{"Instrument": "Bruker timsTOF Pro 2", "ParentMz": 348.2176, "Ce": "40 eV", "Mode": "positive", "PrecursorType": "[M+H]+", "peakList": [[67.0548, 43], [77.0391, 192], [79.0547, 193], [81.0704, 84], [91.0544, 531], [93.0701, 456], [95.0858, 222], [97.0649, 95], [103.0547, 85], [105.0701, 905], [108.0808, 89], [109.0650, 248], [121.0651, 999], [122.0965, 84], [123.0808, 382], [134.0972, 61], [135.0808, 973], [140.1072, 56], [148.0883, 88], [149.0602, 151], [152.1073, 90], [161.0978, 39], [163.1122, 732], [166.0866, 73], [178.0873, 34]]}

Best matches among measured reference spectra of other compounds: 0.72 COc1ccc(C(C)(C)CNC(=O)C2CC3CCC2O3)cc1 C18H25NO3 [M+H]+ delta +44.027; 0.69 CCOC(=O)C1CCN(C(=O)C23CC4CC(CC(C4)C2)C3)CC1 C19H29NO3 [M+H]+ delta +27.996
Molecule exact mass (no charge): 347.2097
Which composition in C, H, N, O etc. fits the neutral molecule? C20H29NO4
Functional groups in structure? amide, alcohol, benzene ring
Annotated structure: Cc1ccc(C(C)C)c(OCC(=O)NC2CC(O)C23CCOCC3)c1
